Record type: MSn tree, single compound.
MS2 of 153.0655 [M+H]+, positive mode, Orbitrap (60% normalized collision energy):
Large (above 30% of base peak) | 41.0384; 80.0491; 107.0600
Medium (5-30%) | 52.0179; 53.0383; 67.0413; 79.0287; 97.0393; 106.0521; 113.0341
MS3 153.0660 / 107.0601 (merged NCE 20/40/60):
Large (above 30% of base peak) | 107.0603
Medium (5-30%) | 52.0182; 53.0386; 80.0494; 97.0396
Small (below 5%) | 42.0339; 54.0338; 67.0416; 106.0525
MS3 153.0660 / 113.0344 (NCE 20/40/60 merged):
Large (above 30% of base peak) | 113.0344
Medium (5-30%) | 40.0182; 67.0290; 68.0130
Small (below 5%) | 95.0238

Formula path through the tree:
C7H9N2O2+, minus CH2O2 gives C6H7N2+
C7H9N2O2+, minus C3H4 gives C4H5N2O2+
Q: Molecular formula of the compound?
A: C7H8N2O2
Q: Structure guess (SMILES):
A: C=CCn1ccnc1C(=O)O
